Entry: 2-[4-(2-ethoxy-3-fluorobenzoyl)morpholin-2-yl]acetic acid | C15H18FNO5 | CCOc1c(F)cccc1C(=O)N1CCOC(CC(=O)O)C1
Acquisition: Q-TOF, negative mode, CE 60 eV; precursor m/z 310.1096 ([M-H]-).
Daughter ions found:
large, over 30%: 111.0253 | medium, 5 to 30%: 75.0246, 91.0193, 95.0307
CCS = 171.3
